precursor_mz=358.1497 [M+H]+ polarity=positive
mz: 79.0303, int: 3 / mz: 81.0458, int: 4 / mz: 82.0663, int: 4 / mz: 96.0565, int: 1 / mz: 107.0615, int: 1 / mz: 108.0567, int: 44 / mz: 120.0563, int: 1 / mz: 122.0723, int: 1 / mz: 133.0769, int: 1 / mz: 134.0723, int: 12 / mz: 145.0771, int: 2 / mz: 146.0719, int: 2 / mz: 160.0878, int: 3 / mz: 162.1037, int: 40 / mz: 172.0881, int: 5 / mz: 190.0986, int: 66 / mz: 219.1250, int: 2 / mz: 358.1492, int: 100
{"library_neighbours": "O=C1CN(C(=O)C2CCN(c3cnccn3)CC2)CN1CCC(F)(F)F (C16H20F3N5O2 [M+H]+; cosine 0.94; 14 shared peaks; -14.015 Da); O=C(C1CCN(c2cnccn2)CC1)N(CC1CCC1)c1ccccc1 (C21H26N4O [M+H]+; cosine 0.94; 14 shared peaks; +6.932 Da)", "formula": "C15H18F3N5O2", "precursor_ion": "C15H19F3N5O2+", "fragments": "82.0663 C5H8N+", "rdbe": "8", "smiles": "O=C1CN(C(=O)C2CCN(c3cnccn3)CC2)CN1CC(F)(F)F", "instrument": "Bruker timsTOF Pro 2", "collision_energy": "stepped 20/40/60 eV", "ccs": "185.4"}
